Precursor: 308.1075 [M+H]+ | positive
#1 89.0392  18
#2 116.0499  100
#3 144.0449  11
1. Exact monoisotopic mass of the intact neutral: 307.0991
2. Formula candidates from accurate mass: C14H17N3O3S (+3.8 ppm), C12H19F2N3S2 (+4.5 ppm), C16H15F2NO3 (-5.8 ppm), C17H13F4N (+5.9 ppm), C7H17F3N5O3P (-6.1 ppm); 49 CHNOPSFCl formulas within 10 ppm
3. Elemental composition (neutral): C14H17N3O3S
4. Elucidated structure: C1CN(C(=O)c2cccc3cc[nH]c23)CC1CS(N)(=O)=O
5. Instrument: Bruker timsTOF Pro 2
6. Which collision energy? 60 eV
7. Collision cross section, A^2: 164.9
